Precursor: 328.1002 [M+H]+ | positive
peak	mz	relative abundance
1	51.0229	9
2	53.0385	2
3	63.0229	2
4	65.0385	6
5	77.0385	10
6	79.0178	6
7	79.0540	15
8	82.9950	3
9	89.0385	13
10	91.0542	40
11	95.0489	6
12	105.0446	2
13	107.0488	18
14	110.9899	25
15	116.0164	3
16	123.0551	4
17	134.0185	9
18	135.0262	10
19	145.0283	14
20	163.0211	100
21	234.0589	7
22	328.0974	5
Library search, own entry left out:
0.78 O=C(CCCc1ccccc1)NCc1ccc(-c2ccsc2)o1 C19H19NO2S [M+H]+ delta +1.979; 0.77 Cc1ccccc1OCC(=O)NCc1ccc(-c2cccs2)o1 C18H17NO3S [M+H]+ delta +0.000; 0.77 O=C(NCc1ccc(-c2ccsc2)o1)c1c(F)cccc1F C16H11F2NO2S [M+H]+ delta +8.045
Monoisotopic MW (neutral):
327.0929
Formula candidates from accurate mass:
C18H17NO3S (0.0 ppm), C12H16F3NO6 (-0.1 ppm), C11H14FN7O2S (+4.7 ppm); 32 CHNOPSFCl formulas within 5 ppm
Assigned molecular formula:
C18H17NO3S
Q: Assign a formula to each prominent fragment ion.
163.0211 C9H7OS+, 145.0283 C9H5O2+, 135.0262 C8H7S+, 107.0488 C7H7O+, 91.0542 C7H7+, 89.0385 C7H5+, 79.0540 C6H7+, 77.0385 C6H5+
Please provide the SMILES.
CC(Oc1ccccc1)C(=O)NCc1ccc(-c2ccsc2)o1
Which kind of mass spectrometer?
Orbitrap ID-X, MSn scans merged into one pseudo-MS2
CE:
merged NCE 20/30/40/60
